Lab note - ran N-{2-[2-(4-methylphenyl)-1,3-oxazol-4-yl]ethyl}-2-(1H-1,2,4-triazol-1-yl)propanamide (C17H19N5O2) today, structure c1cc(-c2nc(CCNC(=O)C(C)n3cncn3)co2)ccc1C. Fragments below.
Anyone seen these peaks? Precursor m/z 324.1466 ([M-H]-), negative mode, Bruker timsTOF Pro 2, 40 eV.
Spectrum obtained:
ABUNDANT (above 30% of base peak):
68.025
LESS ABUNDANT (5-30%):
68.028	94.041
LOW ABUNDANCE (below 5%):
132.057	227.084
Collision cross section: 186.6
